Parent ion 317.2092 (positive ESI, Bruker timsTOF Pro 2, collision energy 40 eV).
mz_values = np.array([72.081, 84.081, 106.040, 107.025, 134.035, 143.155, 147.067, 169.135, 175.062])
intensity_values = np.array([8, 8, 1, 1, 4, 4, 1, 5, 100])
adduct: [M+H]+
formula: C16H24N6O
rdbe: 8
groups: tertiary amine; urea; pyridine; pyrrolidine
smiles: CCN(C)CC1CCN(C(=O)Nc2ccc3nc(C)nn3c2)C1
